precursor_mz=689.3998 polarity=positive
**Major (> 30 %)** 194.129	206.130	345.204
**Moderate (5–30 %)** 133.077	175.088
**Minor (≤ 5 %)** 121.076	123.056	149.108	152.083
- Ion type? [2M+H]+
- What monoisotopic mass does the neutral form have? 344.1961
- Suggest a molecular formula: C17H24N6O2
- Formula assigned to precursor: C34H49N12O4+
- Label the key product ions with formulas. 345.204 C17H25N6O2+; 206.130 C11H16N3O+; 194.129 C10H16N3O+; 175.088 C10H11N2O+; 133.077 C8H9N2+
- Does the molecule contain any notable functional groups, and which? amide; lactam; pyrazole
- Suggested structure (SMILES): Cc1[nH]nc(C(=O)NCC2CCC(=O)N(C)C2c2cnn(C)c2)c1C
- Instrument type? Bruker timsTOF Pro 2
- CE: stepped 20/40/60 eV
- Collision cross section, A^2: 271.2
